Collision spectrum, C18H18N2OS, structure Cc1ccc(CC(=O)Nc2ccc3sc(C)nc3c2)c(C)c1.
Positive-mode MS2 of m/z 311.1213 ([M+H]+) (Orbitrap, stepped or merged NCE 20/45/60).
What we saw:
│ mz │ height │ label │
│ 80.0494 │ 2 │  │
│ 119.0855 │ 37 │ C9H11+ │
│ 124.0215 │ 16 │  │
│ 164.0404 │ 9 │ C8H8N2S+ │
│ 165.0481 │ 64 │ C8H9N2S+ │
│ 166.0322 │ 4 │  │
│ 191.0274 │ 6 │ C9H7N2OS+ │
│ 311.1213 │ 100 │ C18H19N2OS+ │
